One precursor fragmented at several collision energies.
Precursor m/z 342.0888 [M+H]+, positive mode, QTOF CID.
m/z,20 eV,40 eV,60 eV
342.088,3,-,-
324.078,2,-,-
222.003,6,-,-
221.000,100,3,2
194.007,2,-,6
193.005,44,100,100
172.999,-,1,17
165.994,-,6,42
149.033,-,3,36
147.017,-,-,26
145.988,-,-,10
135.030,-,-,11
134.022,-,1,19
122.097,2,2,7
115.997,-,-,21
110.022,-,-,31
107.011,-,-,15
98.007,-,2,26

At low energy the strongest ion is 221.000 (C7H4F3N2OS+), but at high energy 193.005 (C6H4F3N2S+) outgrows it.
1. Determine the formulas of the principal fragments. 221.000 C7H4F3N2OS+, 193.005 C6H4F3N2S+, 149.033 C5H4F3N2+, 147.017 C5H2F3N2+
2. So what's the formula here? C15H14F3N3OS
3. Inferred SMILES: Cc1ccc(NC(=O)CSc2nccc(C(F)(F)F)n2)c(C)c1
